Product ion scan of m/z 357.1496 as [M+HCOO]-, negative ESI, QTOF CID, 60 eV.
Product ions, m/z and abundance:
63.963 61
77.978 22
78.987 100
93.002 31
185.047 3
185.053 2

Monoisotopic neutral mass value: 312.1508. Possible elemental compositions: C15H22ClFN4 (-1.0 ppm), C15H24N2O3S (+2.0 ppm), C13H26F2N2S2 (+2.7 ppm), C14H26ClFO4 (+3.3 ppm); 35 CHNOPSFCl formulas within 10 ppm. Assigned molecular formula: C15H24N2O3S. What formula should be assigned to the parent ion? C16H25N2O5S-. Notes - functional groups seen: sulfone, urea, benzene ring. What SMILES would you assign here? CCC(C)(C)NC(=O)NC(CS(C)(=O)=O)c1ccccc1.
